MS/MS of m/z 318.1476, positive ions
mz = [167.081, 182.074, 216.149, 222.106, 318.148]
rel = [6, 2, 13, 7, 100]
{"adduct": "[M+H]+", "neutral_mass": "317.1407", "candidate_formulas": "C12H25ClFNO5 (-0.6 ppm), C11H25F2N3OS2 (-1.2 ppm), C16H20ClN5 (-1.3 ppm), C19H18F3N (+3.8 ppm), C21H19NO2 (-4.0 ppm); 21 CHNOPSFCl formulas within 5 ppm", "formula": "C16H20ClN5", "smiles": "Cc1ncnc(N2C3CCC2CC(n2cc(Cl)cn2)C3)c1C", "instrument": "Orbitrap ID-X", "collision_energy": "20% (normalized)"}
